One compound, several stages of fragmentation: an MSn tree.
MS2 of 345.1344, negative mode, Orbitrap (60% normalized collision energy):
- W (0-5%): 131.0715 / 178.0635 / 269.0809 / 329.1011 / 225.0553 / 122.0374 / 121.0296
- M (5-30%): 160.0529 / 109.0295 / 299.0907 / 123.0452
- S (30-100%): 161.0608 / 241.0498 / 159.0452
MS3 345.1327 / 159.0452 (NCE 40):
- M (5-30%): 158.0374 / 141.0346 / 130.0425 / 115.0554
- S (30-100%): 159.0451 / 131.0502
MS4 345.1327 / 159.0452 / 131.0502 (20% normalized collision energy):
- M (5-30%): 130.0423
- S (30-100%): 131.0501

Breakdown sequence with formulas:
C19H21O6-, minus C9H14O4 gives C10H7O2-, minus CO gives C9H7O-
Adduct: [M-H]-
Formula: C19H22O6
Class: Tetrahydrofuran lignans
Name: Taxiresinol
Smiles: C(O)C1C(Cc2ccc(O)c(OC)c2)COC1c1ccc(O)c(O)c1
Main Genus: Taxus
